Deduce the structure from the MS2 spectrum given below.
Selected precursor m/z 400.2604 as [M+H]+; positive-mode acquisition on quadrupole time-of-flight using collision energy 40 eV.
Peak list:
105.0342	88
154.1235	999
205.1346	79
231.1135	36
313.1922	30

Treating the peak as [M+H]+ leaves a neutral of 400.2604 - 1.0073 = 399.2531 Da.
Within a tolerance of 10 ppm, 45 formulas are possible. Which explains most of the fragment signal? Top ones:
C16H33N9OS +0.6 ppm, 100%
C21H38NO4P -1.8 ppm, 100%
C23H33N3O3 +2.3 ppm, 100%
C18H34ClN7O +4.5 ppm, 100%
C21H32F3N3O +8.5 ppm, 100%
Equal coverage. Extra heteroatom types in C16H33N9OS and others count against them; C23H33N3O3 stands (+2.3 ppm, RDBE 9).
Main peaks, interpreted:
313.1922 C19H25N2O2+, loss of morpholine (C4H9NO)
231.1135 C13H15N2O2+, loss of C10H19NO
205.1346 C12H17N2O+, loss of C11H17NO2
154.1235 C9H16NO+, loss of C14H18N2O2
105.0342 C7H5O+, loss of C16H29N3O2; benzoyl
Candidate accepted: O=C(NC1CCN(C(=O)CC2(N3CCOCC3)CCCC2)CC1)c1ccccc1, C23H33N3O3.
